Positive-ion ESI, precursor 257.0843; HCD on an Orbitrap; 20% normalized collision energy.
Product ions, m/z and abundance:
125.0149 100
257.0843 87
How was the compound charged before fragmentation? [M+H]+. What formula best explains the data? C15H13ClN2. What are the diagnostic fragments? 125.0149 = chlorobenzyl. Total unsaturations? 10. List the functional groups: benzene ring; imidazole; aryl chloride. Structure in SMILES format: Cc1nc2ccccc2n1Cc1ccc(Cl)cc1. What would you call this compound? Chlormidazole.
